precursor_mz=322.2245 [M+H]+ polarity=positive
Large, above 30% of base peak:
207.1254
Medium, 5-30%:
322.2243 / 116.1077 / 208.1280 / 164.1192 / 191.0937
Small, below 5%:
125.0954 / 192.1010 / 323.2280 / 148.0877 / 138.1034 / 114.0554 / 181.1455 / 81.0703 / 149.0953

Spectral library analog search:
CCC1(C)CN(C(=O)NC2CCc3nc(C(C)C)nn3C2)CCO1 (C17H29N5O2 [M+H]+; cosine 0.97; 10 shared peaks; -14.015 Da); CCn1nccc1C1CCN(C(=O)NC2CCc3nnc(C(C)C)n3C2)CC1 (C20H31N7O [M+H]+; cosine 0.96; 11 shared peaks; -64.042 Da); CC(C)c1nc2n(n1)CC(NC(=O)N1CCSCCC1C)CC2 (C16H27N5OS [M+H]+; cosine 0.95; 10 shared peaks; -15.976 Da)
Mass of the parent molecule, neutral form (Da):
321.2165
Possible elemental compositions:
C16H27N5O2 (+2.3 ppm), C15H32ClN3O2 (-3.4 ppm), C16H35NOS2 (+3.8 ppm), C14H26F3N5 (+9.9 ppm); 10 CHNOPSFCl formulas within 10 ppm
Which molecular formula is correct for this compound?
C16H27N5O2
Inferred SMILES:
N(C(=O)N1CCCC1CCO)C1CCc2nnc(C(C)C)n2C1
Instrument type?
Bruker timsTOF Pro 2
Collision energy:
stepped 20/40/60 eV
Collision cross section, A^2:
177.1
